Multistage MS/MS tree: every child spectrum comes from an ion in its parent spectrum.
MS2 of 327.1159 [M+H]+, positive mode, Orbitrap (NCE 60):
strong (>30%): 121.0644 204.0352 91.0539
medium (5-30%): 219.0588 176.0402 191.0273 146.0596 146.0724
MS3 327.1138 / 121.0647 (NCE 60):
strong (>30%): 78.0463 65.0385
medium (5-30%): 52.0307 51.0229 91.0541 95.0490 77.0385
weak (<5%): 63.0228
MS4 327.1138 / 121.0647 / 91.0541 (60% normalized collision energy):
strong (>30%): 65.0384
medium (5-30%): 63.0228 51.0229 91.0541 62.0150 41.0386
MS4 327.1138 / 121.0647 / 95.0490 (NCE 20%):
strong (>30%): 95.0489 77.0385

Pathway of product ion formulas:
C18H19N2O2S+, minus C10H10N2OS gives C8H9O+, minus CH2O gives C7H7+
C18H19N2O2S+, minus C10H10N2OS gives C8H9O+, minus C2H2 gives C6H7O+
Which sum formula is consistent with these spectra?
C18H18N2O2S
Top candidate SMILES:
COc1ccc(Nc2nc(Cc3cccc(OC)c3)cs2)cc1
